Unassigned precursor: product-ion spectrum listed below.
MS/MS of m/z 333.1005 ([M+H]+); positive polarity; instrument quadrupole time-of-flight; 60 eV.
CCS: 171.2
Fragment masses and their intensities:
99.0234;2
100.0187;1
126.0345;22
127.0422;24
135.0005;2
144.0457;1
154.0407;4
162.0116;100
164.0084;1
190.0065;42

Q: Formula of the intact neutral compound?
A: C17H17ClN2O3
Q: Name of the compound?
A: 1-(5-chloroquinoline-8-carbonyl)-5-methylpiperidine-3-carboxylic acid
Q: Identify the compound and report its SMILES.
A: CC1CC(C(=O)O)CN(C(=O)c2ccc(Cl)c3cccnc23)C1
